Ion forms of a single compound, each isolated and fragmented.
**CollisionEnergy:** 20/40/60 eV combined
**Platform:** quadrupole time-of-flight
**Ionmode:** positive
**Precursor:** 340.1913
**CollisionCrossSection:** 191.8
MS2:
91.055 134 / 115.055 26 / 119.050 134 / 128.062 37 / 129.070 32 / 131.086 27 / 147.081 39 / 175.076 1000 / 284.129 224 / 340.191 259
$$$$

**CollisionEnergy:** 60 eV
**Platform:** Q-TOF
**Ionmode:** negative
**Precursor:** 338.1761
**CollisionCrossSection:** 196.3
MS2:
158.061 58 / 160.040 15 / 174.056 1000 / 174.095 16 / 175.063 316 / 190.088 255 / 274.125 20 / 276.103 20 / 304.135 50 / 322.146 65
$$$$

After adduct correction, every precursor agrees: 339.1840 from 340.1913 as [M+H]+; 339.1834 from 338.1761 as [M-H]-.
Formula	C21H25NO3
Fragments	from the [M+H]+ precursor, 284.129 C17H18NO3+; 175.076 C11H11O2+; 147.081 C10H11O+; 119.050 C8H7O+; 91.055 C7H7+
Smiles	CC(C)(C)c1ccc(O)c(NC(=O)c2cccc(C3CCOC3)c2)c1
